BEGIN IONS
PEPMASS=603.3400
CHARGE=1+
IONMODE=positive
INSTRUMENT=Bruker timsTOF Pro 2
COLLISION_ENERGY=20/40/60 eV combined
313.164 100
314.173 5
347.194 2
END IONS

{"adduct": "[2M+Na]+", "formula": "C15H22N4O2", "fragments": "313.164 C15H22N4NaO2+", "groups": "amide; piperazine", "name": "3-[4-(2-methyloxane-3-carbonyl)piperazin-1-yl]pyridazine", "smiles": "CC1OCCCC1C(=O)N1CCN(c2cccnn2)CC1"}
